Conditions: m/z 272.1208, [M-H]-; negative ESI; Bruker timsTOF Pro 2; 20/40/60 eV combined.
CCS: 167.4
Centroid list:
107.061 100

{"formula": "C15H16FN3O", "smiles": "Cc1cnccc1NC(=O)NCCc1cccc(F)c1"}
